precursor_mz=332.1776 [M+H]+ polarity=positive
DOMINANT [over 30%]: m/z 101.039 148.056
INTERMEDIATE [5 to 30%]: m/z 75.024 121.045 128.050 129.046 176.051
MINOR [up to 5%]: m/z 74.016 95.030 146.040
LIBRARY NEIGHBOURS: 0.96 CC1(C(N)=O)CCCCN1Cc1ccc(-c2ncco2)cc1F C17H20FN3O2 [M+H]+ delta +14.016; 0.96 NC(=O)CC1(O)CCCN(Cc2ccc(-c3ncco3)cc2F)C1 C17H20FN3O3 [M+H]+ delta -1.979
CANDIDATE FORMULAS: C18H22FN3O2 (+2.2 ppm), C8H23F2N9OS (-3.4 ppm), C13H28F2NO4P (-6.3 ppm); 36 CHNOPSFCl formulas within 10 ppm
FORMULA: C18H22FN3O2
FRAGMENTS: 176.051 C10H7FNO+; 148.056 C9H7FN+; 128.050 C9H6N+; 121.045 C8H6F+
GROUPS: lactam; tertiary amine; benzene ring; piperazine; aryl fluoride
SMILES: CCCC1(C)C(=O)NCCN1Cc1ccc(-c2ncco2)cc1F
NAME: 4-{[2-fluoro-4-(1,3-oxazol-2-yl)phenyl]methyl}-3-methyl-3-propylpiperazin-2-one
INSTRUMENT: Bruker timsTOF Pro 2
COLLISION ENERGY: 60 eV
CCS: 180.0
